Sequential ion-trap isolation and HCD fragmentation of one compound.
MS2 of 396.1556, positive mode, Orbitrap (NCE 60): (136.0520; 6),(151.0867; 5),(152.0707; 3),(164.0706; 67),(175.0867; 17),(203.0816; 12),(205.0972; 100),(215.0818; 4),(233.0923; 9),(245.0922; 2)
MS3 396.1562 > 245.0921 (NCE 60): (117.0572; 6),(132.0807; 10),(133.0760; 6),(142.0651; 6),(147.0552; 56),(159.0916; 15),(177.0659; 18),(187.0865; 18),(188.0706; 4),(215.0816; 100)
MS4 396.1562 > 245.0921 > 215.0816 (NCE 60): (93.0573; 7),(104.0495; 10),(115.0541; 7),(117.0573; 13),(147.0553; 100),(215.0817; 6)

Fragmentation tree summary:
C21H22N3O5+ -(C8H9NO2)-> C13H13N2O3+ -(CH2O)-> C12H11N2O2+
Adduct: [M+H]+
Formula: C21H21N3O5
Smiles: O=C(Nc1cnc2c(c1)COCC2)C1CC(=O)N(c2ccc3c(c2)OCCO3)C1
